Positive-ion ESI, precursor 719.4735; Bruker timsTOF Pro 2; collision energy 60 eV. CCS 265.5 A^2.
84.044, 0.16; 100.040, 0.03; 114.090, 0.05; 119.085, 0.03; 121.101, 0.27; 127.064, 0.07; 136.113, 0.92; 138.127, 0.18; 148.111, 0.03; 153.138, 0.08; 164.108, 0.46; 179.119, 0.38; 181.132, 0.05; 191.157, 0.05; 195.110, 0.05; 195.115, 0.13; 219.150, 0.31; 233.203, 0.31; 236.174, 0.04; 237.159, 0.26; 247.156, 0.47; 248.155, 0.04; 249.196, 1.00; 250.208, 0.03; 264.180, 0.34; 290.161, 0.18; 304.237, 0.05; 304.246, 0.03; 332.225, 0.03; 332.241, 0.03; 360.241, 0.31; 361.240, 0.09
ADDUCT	[2M+H]+
FORMULA	C19H29N5O2
SMILES	Cc1n[nH]nc1C(=O)N1CCC2(CCCC2NC(=O)CC2CC2C)CC1
